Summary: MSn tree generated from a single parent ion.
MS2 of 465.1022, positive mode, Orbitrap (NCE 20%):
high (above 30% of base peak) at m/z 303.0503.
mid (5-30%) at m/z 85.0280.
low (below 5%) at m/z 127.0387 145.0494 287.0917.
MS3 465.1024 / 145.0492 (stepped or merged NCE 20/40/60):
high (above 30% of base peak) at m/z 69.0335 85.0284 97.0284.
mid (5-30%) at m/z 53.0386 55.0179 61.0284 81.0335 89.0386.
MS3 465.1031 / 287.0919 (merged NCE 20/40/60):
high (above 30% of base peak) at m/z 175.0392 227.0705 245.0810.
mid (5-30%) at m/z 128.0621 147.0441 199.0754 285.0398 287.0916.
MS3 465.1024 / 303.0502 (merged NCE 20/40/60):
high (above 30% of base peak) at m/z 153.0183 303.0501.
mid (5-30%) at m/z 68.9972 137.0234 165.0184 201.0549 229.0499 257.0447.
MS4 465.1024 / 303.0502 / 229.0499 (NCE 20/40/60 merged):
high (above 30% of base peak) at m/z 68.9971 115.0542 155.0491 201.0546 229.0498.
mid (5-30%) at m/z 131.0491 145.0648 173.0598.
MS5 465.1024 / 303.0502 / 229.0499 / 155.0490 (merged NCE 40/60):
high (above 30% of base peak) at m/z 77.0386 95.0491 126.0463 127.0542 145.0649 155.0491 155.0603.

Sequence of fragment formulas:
C21H21O12+, minus C15H12O8 gives C6H9O4+
C21H21O12+, minus C6H10O5 gives C15H11O7+
- Which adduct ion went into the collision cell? [M+H]+
- Molecular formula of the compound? C21H20O12
- Natural-product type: Shikimates and Phenylpropanoids; Flavonoids; Flavonols
- Putative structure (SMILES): O=c1c(OC2OC(CO)C(O)C(O)C2O)c(-c2ccc(O)c(O)c2)oc2cc(O)cc(O)c12
